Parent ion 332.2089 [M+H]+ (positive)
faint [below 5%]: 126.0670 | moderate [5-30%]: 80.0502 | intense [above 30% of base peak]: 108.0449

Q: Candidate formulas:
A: C17H25N5O2 (+2.4 ppm), C17H33NOS2 (+3.8 ppm), C12H26ClN9 (+5.0 ppm); 17 CHNOPSFCl formulas within 10 ppm
Q: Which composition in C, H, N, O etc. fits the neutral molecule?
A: C17H25N5O2
Q: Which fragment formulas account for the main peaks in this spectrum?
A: 108.0449 C6H6NO+, 80.0502 C5H6N+
Q: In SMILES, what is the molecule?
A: Cn1ccc(C(=O)NC2CCCCC2Cc2nn(C)c(=O)n2C)c1
Q: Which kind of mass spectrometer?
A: Bruker timsTOF Pro 2
Q: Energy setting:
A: 60 eV
Q: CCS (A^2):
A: 183.5
